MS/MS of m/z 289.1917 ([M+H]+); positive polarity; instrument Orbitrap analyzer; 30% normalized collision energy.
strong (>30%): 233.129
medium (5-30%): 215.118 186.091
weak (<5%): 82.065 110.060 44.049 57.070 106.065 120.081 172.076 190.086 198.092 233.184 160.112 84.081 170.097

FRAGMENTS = 233.129 C13H17N2O2+, 215.118 C13H15N2O+, 186.091 C12H12NO+, 110.060 C6H8NO+, 82.065 C5H8N+
FORMULA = C17H24N2O2
GROUPS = ester, secondary amine, aniline nitrogen, benzene ring, pyrrolidine
SMILES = CC(C)(C)OC(=O)C12CNCC1CN(c1ccccc1)C2
NAME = tert-Butyl (3aR,6aR)-2-phenylhexahydropyrrolo[3,4-c]pyrrole-3a(1H)-carboxylate
